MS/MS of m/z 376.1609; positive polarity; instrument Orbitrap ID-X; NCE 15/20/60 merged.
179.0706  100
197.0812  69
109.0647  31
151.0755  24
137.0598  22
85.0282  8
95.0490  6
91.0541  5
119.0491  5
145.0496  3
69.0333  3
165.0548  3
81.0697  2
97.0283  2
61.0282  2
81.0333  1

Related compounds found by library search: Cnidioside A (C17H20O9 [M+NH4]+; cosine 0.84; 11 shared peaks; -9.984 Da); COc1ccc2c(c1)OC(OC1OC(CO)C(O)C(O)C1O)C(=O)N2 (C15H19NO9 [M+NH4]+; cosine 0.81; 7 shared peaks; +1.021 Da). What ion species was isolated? [M+NH4]+. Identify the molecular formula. C16H22O9. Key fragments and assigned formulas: 197.0812 C10H13O4+, 179.0706 C10H11O3+, 151.0755 C9H11O2+, 137.0598 C8H9O2+, 109.0647 C7H9O+. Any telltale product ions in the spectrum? 91.0541 = benzyl/tropylium. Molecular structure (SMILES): COc1c(CCC(=O)O)cccc1OC1OC(CO)C(O)C(O)C1O.
